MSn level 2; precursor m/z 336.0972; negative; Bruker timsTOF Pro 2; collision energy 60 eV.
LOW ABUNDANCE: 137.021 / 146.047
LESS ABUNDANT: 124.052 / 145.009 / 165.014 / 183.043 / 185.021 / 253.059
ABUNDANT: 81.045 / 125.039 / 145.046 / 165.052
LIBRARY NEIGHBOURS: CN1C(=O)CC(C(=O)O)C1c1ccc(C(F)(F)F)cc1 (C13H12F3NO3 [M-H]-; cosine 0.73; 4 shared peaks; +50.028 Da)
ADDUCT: [M-H]-
FORMULA: C16H14F3N3O2
FRAGMENTS: 145.046 C10H6F-; 125.039 C10H5-; 81.045 C4H5N2-
SMILES: Cc1cc(NC(=O)C2(c3ccc(C(F)(F)F)cc3)CC2)nc(=O)[nH]1
